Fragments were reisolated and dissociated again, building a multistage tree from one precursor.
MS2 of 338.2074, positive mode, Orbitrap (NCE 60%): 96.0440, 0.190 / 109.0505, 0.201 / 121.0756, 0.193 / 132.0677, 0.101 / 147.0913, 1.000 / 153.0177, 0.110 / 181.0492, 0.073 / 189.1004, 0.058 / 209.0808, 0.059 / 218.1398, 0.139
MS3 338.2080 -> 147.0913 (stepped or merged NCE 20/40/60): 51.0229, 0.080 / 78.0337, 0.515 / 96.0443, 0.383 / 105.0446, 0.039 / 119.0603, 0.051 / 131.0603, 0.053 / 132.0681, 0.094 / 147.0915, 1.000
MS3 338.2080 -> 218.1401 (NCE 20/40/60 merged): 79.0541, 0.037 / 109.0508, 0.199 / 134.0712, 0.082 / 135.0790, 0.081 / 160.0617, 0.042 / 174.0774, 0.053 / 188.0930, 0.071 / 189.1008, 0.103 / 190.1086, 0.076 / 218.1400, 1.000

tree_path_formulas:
C18H24N7+ -(C9H13N5)-> C9H11N2+
C18H24N7+ -(C7H8N2)-> C11H16N5+
Question: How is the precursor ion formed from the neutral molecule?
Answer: [M+H]+
Question: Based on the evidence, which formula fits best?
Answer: C18H23N7
Question: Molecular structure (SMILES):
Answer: CCCc1c(C)nc2ncnn2c1N1CCN(c2ccccn2)CC1
Question: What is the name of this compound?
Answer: 1-{5-METHYL-6-PROPYL-[1,2,4]TRIAZOLO[1,5-A]PYRIMIDIN-7-YL}-4-(PYRIDIN-2-YL)PIPERAZINE
